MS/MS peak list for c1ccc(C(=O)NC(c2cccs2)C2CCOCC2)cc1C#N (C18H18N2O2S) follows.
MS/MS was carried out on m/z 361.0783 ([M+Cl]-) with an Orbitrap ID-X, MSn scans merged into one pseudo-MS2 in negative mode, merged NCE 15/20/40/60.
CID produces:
Mass	norm. int. (%)	Annotation
41.9983	14.1	CNO-
82.9961	31.7	C4H3S-
102.0349	59.2	C7H4N-
110.0612	6.1	C6H8NO-
240.0364	28.0	C13H8N2OS-
241.0982	7.7	C14H13N2O2-
325.1014	100.0	C18H17N2O2S-
361.0781	18.4
